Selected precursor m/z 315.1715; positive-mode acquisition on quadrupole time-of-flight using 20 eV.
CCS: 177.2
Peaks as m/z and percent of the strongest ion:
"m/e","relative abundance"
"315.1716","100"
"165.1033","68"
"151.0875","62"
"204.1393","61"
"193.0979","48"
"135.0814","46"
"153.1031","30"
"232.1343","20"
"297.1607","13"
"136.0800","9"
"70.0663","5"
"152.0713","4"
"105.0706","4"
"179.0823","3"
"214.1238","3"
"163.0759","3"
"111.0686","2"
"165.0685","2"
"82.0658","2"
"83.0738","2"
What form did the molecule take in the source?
[M+H]+
Proposed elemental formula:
C18H22N2O3
Translate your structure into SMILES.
Cc1cc(C2CCCN2C(=O)COc2ccc(C)cc2C)no1
Identity:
2-(2,4-dimethylphenoxy)-1-[2-(5-methyl-1,2-oxazol-3-yl)pyrrolidin-1-yl]ethan-1-one
